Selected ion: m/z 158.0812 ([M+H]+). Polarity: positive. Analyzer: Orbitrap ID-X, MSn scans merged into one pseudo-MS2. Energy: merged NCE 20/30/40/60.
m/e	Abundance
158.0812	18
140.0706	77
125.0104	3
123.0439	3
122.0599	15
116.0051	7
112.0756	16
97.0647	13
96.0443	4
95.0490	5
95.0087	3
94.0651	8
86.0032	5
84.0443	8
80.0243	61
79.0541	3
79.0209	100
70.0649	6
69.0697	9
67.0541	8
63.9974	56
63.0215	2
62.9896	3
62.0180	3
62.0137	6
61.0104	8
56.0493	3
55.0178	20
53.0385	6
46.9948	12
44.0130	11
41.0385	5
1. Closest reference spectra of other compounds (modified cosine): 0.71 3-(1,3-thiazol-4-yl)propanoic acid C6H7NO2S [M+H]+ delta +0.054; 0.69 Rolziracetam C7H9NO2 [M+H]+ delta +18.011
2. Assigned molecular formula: C7H11NO3
3. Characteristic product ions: 70.0649 = pyrrolinium (proline/pyrrolidine immonium)
4. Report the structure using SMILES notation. O=C1CCC(CCC(=O)O)N1
5. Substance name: 3-(5-oxopyrrolidin-2-yl)propanoic acid
